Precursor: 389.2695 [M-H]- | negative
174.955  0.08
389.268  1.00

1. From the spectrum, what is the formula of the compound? C24H38O4
2. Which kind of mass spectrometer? Orbitrap ID-X
3. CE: NCE 20
